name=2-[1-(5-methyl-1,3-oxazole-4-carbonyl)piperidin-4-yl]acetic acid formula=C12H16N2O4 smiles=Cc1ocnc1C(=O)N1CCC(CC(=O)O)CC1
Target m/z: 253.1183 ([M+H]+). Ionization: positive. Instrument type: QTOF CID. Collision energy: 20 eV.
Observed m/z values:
strong (>30%): 253.1189 [C12H17N2O4+] 235.1084 [C12H15N2O3+] 191.0818 [C10H11N2O2+] 110.0243 [C5H4NO2+]
medium (5-30%): 126.0923 [C7H12NO+] 83.0493 [C5H7O+] 82.0657 [C5H8N+]
weak (<5%): 144.1024 [C7H14NO2+]
Collision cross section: 154.3
